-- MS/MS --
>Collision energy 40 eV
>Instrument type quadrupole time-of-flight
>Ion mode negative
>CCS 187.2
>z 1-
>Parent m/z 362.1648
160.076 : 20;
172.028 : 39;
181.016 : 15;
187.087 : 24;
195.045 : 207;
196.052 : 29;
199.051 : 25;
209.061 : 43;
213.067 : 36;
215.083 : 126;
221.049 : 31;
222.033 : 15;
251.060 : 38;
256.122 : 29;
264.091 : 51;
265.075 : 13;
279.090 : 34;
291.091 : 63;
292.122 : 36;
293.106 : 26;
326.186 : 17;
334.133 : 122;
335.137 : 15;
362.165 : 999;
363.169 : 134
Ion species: [M-H]-
What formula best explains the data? C19H26ClN3O2
Structure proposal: CC(C)C(=O)Nc1ccc(Cl)c(C(=O)N(CC2CCCN2)C2CC2)c1
